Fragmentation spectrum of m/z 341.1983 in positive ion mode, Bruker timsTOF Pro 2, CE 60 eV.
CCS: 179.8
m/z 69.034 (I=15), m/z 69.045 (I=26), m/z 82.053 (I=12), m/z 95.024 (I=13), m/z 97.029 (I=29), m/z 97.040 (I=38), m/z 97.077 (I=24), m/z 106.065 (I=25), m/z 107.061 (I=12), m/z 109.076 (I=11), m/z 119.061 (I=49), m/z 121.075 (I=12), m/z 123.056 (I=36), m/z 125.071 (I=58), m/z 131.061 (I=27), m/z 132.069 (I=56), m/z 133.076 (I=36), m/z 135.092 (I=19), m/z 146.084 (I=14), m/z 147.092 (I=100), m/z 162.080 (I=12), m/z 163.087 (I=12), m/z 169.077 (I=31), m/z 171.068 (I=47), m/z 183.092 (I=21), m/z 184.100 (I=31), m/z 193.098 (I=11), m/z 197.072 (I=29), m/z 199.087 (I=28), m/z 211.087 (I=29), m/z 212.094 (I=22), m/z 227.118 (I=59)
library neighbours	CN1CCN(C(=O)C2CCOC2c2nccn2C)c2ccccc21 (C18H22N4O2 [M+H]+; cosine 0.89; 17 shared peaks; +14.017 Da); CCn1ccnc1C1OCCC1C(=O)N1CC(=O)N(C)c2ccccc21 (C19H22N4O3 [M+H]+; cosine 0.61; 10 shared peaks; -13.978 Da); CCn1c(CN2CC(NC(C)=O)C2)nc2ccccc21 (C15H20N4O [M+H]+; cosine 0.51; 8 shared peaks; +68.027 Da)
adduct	[M+H]+
neutral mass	340.1899
candidate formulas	C14H27F3N4S (+0.5 ppm), C19H24N4O2 (+3.2 ppm), C19H32OS2 (+4.6 ppm), C16H28N4O2S (-6.7 ppm), C13H29ClN4O4 (+9.7 ppm); 35 CHNOPSFCl formulas within 10 ppm
formula	C19H24N4O2
precursor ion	C19H25N4O2+
rdbe	10
smiles	C1CN(C)c2ccccc2N1C(=O)C1CCOC1c1nccn1CC
name	1-[(2R,3R)-2-(1-ethyl-1H-imidazol-2-yl)oxolane-3-carbonyl]-4-methyl-1,2,3,4-tetrahydroquinoxaline
